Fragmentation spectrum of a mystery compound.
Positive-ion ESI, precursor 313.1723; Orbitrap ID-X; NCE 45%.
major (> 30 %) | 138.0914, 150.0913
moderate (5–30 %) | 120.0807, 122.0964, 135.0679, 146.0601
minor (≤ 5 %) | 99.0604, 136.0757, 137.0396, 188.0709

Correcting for [M+H]+, the parent compound comes out at 313.1723 - 1.0073 = 312.1650 Da.
Against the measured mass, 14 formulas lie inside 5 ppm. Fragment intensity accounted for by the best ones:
C16H22F2N2O2 +0.3 ppm, 97%
C9H22F2N8S -1.9 ppm, 8%
C11H20N8O3 -2.6 ppm, 94%
C11H23ClF2N6 +3.0 ppm, 67%
C19H21FN2O +3.9 ppm, 97%
Both C16H22F2N2O2 and C19H21FN2O annotate the same product ions, yet the formula is C16H22F2N2O2 (+0.3 ppm, RDBE 6).
Fragments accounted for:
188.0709 C11H10NO2+, loss of C5H13F2N
150.0913 C9H12NO+, loss of C7H11F2NO
146.0601 C9H8NO+, loss of C7H15F2NO
138.0914 C8H12NO+, loss of C8H11F2NO
136.0757 C8H10NO+, loss of C8H13F2NO
135.0679 C8H9NO+, loss of C8H14F2NO
122.0964 C8H12N+, loss of C8H11F2NO2
120.0807 C8H10N+, loss of C8H13F2NO2
99.0604 C6H8F+, loss of C10H15FN2O2
Bond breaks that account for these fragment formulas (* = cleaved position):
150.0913 *Cc1c(C)cc(C)nc1OC
138.0914 *c1c(C)cc(C)nc1OC
136.0757 *c1c(C)cc(C)nc1OC
135.0679 *c1c(C)cc(C)nc1OC
Candidate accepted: COc1nc(C)cc(C)c1CNC(=O)C1CCC(F)(F)CC1, C16H22F2N2O2.
